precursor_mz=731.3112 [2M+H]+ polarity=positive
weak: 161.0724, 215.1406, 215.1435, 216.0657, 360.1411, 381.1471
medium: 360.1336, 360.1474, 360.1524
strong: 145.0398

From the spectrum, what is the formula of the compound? C16H23N5O3S. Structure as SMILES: CCN(CC)S(=O)(=O)N1CCN(C(=O)c2ccc3[nH]cnc3c2)CC1. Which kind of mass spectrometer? Bruker timsTOF Pro 2. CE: 60 eV. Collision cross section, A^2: 265.1.
